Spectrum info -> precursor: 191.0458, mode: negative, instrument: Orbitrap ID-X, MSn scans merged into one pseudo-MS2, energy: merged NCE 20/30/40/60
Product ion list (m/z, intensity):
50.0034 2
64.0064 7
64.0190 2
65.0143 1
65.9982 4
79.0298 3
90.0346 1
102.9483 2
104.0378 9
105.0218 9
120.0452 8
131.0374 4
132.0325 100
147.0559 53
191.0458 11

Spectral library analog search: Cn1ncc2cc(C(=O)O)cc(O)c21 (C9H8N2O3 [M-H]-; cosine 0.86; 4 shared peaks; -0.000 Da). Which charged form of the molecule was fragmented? [M-H]-. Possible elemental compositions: C7H10F2N2S (-1.0 ppm), C9H8N2O3 (-2.2 ppm). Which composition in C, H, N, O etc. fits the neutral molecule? C9H8N2O3. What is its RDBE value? 7. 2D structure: Cn1ncc2c(O)cc(C(=O)O)cc21.
